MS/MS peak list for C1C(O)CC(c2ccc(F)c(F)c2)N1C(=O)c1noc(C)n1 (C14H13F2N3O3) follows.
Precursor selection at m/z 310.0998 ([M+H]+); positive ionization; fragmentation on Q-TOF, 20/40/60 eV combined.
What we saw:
165.0513 / 100 "C10H7F2+"
250.0795 / 80 "C12H10F2N3O+"
180.0624 / 70 "C10H8F2N+"
268.0900 / 53 "C12H12F2N3O2+"
198.0727 / 35 "C10H10F2NO+"
164.0431 / 35 "C10H6F2+"
86.0238 / 35 "C3H4NO2+"
145.0448 / 33 "C10H6F+"
141.0513 / 31 "C8H7F2+"
133.0453 / 28 "C9H6F+"
86.0603 / 27 "C4H8NO+"
153.0510 / 25 "C9H7F2+"
155.0425 / 18
127.0355 / 16 "C7H5F2+"
170.0567 / 15 "C6H8N3O3+"
128.0451 / 15 "C4H6N3O2+"
